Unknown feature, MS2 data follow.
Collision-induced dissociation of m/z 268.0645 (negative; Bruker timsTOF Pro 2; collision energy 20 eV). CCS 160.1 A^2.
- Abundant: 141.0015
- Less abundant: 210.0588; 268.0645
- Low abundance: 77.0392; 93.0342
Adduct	[M-H]-
Precursor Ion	C12H14NO4S-
Fragments	210.0588 C10H12NO2S-, 141.0015 C6H5O2S-
Formula	C12H15NO4S
Groups	carboxylic acid; sulfonamide; benzene ring
Smiles	O=C(O)CN(CC1CC1)S(=O)(=O)c1ccccc1
